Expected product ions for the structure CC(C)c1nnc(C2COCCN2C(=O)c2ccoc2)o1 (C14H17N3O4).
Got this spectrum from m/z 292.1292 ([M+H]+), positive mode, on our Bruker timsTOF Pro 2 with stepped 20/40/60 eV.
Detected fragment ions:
s >30%: 95.013 [C5H3O2+]. m 5-30%: 180.066 [C9H10NO3+], 207.076 [C10H11N2O3+].
Collision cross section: 164.3
